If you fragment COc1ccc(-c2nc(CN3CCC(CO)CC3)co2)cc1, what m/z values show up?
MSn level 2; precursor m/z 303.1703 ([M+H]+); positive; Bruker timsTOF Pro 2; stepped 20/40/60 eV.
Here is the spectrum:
strong (>30%): 133.0655 188.0712 303.1708
medium (5-30%): 90.0468 103.0546 118.0419 160.0764
weak (<5%): 77.0387 79.0544 105.0707 117.0577 145.0524
Ion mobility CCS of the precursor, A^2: 176.8
